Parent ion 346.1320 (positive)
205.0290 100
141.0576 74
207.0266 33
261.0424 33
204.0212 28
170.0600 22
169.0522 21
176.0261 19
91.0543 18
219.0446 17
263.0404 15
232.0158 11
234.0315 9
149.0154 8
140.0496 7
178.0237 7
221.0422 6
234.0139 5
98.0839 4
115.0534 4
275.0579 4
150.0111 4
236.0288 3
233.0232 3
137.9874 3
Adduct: [M+H]+
Candidate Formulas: C18H20ClN3O2 (+0.9 ppm), C13H25F2NO3S2 (+1.0 ppm), C13H21Cl2N7 (+3.4 ppm), C9H21F2N7OS2 (+8.7 ppm); 64 CHNOPSFCl formulas within 10 ppm
Formula: C18H20ClN3O2
Rdbe: 10
Groups: amide; secondary amine; benzene ring; pyridine; piperazine; aryl chloride
Smiles: CC1(C)CN(C(=O)c2ccc(Oc3ccncc3)c(Cl)c2)CCN1
Instrument: Bruker timsTOF Pro 2
Collision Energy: 60 eV
Ccs: 190.0
